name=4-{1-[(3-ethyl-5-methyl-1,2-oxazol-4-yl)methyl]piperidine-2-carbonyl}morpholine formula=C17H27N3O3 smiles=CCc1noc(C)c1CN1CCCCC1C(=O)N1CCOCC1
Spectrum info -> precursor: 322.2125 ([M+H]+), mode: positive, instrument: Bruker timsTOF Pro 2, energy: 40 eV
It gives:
strong (>30%): 96.045 [C5H6NO+] 84.081 [C5H10N+]
medium (5-30%): 124.076 [C7H10NO+] 199.145 [C10H19N2O2+]
weak (<5%): 100.076 [C5H10NO+] 82.066 [C5H8N+] 207.149 [C12H19N2O+]
CCS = 177.2
